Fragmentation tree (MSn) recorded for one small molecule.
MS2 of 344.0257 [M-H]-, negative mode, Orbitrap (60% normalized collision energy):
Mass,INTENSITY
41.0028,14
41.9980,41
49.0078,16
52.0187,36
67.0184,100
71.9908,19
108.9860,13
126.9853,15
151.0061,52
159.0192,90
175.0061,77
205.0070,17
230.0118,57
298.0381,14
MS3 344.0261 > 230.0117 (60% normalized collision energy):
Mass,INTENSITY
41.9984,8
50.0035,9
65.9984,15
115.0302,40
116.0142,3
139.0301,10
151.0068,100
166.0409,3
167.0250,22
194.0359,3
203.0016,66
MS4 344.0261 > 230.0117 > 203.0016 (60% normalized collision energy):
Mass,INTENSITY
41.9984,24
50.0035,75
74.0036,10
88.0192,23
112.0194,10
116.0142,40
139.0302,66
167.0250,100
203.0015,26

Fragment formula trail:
C16H11ClN3O2S- -(C5H6OS)-> C11H5ClN3O- -(CHN)-> C10H4ClN2O-
formula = C16H12ClN3O2S
smiles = O=C(Nc1c2c(nn1-c1cccc(Cl)c1)CSC2)c1ccco1
